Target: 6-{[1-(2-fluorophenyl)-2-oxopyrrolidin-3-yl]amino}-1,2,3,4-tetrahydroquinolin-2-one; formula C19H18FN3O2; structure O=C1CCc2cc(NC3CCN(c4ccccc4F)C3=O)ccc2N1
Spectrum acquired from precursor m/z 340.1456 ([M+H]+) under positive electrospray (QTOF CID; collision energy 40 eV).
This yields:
- s (>30%): 162.0794
- m (5-30%): 189.1029, 134.0842 [C8H10N2+], 133.0767, 124.0563 [C7H7FN+]
- w (<5%): 201.1032, 201.0666 [C11H9N2O2+], 107.0735 [C7H9N+]
Collision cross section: 187.4
